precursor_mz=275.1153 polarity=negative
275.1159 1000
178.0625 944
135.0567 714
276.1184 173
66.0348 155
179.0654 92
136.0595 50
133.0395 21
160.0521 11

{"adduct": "[M-H]-", "neutral_mass": "276.1222", "formula": "C13H16N4O3", "name": "2-cyclopropyl-N-[(3S)-1-methyl-5-oxopyrrolidin-3-yl]-6-oxo-1,6-dihydropyrimidine-4-carboxamide", "smiles": "C1CC1c1nc(C(=O)NC2CC(=O)N(C)C2)cc(=O)[nH]1", "instrument": "Bruker timsTOF Pro 2", "collision_energy": "20/40/60 eV combined", "ccs": "173.2"}
